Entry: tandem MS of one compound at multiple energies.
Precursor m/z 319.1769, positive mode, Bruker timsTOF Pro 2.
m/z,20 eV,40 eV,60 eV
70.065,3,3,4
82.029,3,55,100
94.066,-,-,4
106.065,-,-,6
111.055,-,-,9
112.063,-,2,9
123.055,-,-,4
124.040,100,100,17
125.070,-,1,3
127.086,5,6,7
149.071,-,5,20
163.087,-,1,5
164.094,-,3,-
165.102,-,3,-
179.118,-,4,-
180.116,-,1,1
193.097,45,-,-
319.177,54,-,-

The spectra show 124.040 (C6H6NO2+) as the strongest signal at low energy, with 82.029 (C4H4NO+) taking its place at high energy.
Note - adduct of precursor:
[M+H]+
Candidate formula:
C16H22N4O3
Predicted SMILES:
COc1c(C2CCCN2C(=O)c2c(C)noc2C)c(C)nn1C
